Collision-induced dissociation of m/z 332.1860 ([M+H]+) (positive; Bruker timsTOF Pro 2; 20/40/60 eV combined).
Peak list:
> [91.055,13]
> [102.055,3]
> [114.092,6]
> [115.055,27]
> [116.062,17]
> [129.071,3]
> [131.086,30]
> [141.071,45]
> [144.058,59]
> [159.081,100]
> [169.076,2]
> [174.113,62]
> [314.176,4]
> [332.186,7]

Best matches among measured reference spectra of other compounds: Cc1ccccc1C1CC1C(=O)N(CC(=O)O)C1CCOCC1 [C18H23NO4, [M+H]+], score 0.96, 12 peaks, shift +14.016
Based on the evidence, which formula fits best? C19H25NO4
Any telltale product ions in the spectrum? 91.055 = benzyl/tropylium
Connectivity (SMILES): C1COCCC1N(CCC(=O)O)C(=O)C1CC1c1ccccc1C
Structure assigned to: 3-{1-[2-(2-methylphenyl)cyclopropyl]-N-(oxan-4-yl)formamido}propanoic acid
